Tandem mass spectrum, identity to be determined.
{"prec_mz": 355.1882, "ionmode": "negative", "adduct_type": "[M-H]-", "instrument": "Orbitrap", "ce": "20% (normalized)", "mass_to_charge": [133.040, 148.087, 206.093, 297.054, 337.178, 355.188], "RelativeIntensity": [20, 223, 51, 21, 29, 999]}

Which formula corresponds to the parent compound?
C18H24N6O2
Substructure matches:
amide; aniline nitrogen; pyridine
Annotation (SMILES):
CN(C)c1ncccc1C(=O)NCC1CCC(c2nc(C3CC3)n[nH]2)O1
